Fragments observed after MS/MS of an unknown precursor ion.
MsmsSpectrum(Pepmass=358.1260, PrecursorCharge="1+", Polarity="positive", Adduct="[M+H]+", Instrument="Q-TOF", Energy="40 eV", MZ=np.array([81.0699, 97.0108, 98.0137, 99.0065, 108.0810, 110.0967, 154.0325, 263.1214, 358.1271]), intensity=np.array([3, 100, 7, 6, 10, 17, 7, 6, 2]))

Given [M+H]+, one obtains M = 358.1260 - 1.0073 = 357.1187 Da.
Accurate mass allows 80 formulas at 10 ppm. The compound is C15H23N3O3S2 (+1.8 ppm, 6 rings plus double bonds).
Product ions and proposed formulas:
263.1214 C14H19N2OS+, loss of CH5NO2S
154.0325 C7H8NOS+, loss of C8H16N2O2S
110.0967 C7H12N+, loss of C8H12N2O3S2
108.0810 C7H10N+, loss of C8H14N2O3S2
97.0108 C5H5S+, loss of C10H19N3O3S
Answer: C15H23N3O3S2, CNS(=O)(=O)CC(=O)N(Cc1ccsc1)C1CC12CCNCC2
